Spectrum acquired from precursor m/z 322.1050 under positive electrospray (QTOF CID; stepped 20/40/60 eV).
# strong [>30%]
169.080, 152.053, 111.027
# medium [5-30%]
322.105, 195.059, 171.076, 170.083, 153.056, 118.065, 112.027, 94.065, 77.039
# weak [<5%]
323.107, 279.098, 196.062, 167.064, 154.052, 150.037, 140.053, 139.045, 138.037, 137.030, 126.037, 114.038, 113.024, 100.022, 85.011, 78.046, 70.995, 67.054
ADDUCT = [M+H]+
FORMULA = C15H19N3OS2
SMILES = c1(CNC(=O)N2CCCC2c2csc(C)n2)cscc1C
